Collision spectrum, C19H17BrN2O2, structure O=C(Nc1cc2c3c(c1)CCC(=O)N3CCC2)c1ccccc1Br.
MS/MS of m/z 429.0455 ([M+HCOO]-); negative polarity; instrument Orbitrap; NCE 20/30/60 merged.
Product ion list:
{44.998, 10} {78.918, 100} {102.034, 3} {227.081, 5} {299.085, 5}
{383.038, 46}
